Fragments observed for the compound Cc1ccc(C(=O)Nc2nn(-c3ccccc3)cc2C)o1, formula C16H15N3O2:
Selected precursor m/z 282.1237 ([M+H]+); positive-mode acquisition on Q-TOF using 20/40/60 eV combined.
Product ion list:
77.039   11%
83.050   20%
104.050   5%
109.029   36%
117.058   11%
128.050   6%
130.066   14%
132.081   5%
157.076   6%
172.088   16%
195.080   6%
200.083   81%
220.087   9%
221.094   6%
264.114   63%
282.124   100%
